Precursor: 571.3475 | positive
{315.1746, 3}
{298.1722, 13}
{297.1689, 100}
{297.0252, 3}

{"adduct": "[2M+Na]+", "neutral_mass": "274.1794", "formula": "C15H22N4O", "instrument": "Bruker timsTOF Pro 2", "collision_energy": "20 eV", "ccs": "259.1"}
